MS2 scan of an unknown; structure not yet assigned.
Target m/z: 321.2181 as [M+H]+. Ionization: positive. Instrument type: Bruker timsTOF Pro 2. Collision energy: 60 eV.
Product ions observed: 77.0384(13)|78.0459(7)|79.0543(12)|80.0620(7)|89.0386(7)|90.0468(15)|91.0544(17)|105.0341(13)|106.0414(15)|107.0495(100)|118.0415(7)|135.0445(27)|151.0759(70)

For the [M+H]+ case the neutral comes to 321.2181 - 1.0073 = 320.2108 Da.
A 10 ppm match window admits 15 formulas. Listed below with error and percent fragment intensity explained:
C18H28N2O3 +2.6 ppm, 100%
C13H29ClN6O +5.3 ppm, 41%
C23H28O -10.0 ppm, 69%
The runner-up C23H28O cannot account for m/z 151.0759, which C18H28N2O3 explains as C9H11O2+.
Formula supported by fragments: C18H28N2O3, +2.6 ppm, RDBE 6.
Formulas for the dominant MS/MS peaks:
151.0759 C9H11O2+, loss of C9H18N2O
135.0445 C8H7O2+, loss of C10H22N2O
107.0495 C7H7O+, loss of C11H22N2O2; hydroxybenzyl
91.0544 C7H7+, loss of C11H22N2O3; benzyl/tropylium
90.0468 C7H6+, loss of C11H23N2O3
Fragment-to-structure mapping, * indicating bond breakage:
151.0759 *Cc1ccc(OC)c(OC)c1
135.0445 *c1ccc(OC)c(OC)c1
Result: N-cyclohexyl-3-{[(3,4-dimethoxyphenyl)methyl]amino}propanamide | C18H28N2O3 | COc1ccc(CNCCC(=O)NC2CCCCC2)cc1OC
